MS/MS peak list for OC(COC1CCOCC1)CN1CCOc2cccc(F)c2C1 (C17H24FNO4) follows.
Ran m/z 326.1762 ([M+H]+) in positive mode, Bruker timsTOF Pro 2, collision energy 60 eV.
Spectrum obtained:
123.0610 100 C8H8F+
100.0764 74 C5H10NO+
109.0451 42 C7H6F+
180.0827 35 C10H11FNO+
125.0402 28 C7H6FO+
153.0717 23 C9H10FO+
151.0556 20 C9H8FO+
67.0551 17 C5H7+
130.0862 16 C6H12NO2+
118.0868 15 C5H12NO2+
82.0658 14 C5H8N+
125.0772 14 C8H10F+
103.0543 12 C8H7+
97.0454 11 C6H6F+
98.0603 11 C5H8NO+
166.0665 11 C9H9FNO+
Collision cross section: 170.6
